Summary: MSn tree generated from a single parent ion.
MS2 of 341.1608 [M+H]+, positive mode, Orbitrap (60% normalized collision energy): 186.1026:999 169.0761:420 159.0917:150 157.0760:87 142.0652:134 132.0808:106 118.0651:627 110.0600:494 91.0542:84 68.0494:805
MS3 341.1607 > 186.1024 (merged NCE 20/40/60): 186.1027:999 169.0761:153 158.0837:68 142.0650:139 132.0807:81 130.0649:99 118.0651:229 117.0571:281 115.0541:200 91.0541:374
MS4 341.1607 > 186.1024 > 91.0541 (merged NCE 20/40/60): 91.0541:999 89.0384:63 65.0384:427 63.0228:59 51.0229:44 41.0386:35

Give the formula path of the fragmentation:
C18H21N4O3+ -(C7H9NO3)-> C11H12N3+ -(C4H5N3)-> C7H7+
Composition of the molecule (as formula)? C18H20N4O3. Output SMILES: Cc1noc(C)c1CC(=O)NCC(O)c1ccc(-n2cccn2)cc1.
